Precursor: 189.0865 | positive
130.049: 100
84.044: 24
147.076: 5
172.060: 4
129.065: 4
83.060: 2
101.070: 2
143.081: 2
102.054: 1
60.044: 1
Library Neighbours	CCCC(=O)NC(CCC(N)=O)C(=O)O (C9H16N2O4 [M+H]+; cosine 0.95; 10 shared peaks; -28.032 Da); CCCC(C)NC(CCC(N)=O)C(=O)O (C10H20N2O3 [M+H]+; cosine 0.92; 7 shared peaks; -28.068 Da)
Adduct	[M+H]+
Formula	C7H12N2O4
Precursor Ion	C7H13N2O4+
Fragments	172.060 C7H10NO4+, 147.076 C5H11N2O3+, 130.049 C5H8NO3+, 129.065 C5H9N2O2+, 84.044 C4H6NO+
Smiles	CC(=O)NC(CCC(N)=O)C(=O)O
Name	N-Acetyl-L-glutamine
Reported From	Caenorhabditis elegans
Instrument	Orbitrap ID-X
Collision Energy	NCE 20%
